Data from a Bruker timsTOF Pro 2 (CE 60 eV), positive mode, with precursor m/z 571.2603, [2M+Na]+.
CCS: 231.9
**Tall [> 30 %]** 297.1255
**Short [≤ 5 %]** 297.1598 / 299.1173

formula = C12H22N2O3S
precursor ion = C24H44N4NaO6S2+
